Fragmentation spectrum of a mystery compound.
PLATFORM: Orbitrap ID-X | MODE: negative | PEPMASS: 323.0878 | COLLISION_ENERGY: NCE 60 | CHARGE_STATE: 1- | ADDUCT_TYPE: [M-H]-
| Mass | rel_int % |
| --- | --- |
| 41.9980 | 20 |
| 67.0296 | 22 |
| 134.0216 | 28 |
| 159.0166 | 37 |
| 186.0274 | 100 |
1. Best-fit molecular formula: C13H11F3N6O
2. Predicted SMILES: O=C(Cn1ccnc1)NCc1nnc2cc(C(F)(F)F)ccn12
